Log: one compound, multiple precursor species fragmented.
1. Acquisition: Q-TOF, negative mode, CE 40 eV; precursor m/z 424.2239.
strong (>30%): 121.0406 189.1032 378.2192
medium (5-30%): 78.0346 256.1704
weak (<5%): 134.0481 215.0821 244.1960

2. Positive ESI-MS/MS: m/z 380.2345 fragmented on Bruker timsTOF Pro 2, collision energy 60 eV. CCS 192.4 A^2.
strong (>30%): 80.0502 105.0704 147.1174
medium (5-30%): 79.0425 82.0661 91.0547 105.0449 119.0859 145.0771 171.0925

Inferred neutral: 379.2257 from 424.2239 as [M+HCOO]-, 379.2272 from 380.2345 as [M+H]+
Q: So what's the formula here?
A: C23H29N3O2
Q: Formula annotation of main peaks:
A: from the [M+H]+ precursor, 147.1174 C11H15+; 145.0771 C9H9N2+; 105.0704 C8H9+; 80.0502 C5H6N+; 79.0425 C5H5N+
Q: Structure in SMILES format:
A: CC(C)c1ccc(C(C)NC(=O)C2CCN(C(=O)c3ccncc3)CC2)cc1
